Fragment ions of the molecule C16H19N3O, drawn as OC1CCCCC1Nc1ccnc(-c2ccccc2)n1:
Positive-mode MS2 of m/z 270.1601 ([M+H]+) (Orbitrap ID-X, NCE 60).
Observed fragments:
Peak m/z	relative abundance
42.0339	0.089
53.0386	0.032
69.0447	0.532
79.0542	0.189
81.0699	0.322
104.0495	0.288
155.0603	0.284
157.0761	0.023
172.0870	1.000
184.0869	0.040
252.1496	0.035
